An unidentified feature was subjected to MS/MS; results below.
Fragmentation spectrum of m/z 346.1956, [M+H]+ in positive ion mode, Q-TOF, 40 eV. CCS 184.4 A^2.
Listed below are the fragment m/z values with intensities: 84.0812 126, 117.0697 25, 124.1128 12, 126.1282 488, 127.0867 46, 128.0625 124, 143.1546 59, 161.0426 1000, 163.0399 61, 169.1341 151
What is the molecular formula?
C19H27N3OS
2D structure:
CC(NC(=O)NC1CCN(C(C)C)CC1)c1cc2ccccc2s1
